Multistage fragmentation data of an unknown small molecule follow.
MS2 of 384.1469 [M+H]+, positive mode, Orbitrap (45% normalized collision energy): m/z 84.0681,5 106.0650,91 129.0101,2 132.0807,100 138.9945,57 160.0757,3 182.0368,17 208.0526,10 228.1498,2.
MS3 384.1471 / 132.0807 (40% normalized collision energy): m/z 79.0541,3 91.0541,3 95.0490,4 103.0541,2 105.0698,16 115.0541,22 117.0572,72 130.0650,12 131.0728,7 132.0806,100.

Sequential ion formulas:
C21H23ClN3O2+, minus C12H13ClN2O2 gives C9H10N+
Formula: C21H22ClN3O2
Name: 3-[4-(3-chlorobenzoyl)piperazin-1-yl]-2,3,4,5-tetrahydro-1H-1-benzazepin-2-one
Smiles: O=C1Nc2ccccc2CCC1N1CCN(C(=O)c2cccc(Cl)c2)CC1
